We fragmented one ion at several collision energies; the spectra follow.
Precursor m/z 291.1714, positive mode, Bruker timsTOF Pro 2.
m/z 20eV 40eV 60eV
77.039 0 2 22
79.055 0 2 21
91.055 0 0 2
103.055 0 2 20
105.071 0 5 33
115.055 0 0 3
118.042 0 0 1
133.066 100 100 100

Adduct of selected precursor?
[M+H]+
Which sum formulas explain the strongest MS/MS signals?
133.066 C9H9O+; 105.071 C8H9+; 103.055 C8H7+; 79.055 C6H7+; 77.039 C6H5+
Molecular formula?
C16H22N2O3
Propose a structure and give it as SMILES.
COCC1(C(N)=O)CCCN1Cc1ccc2c(c1)CCO2
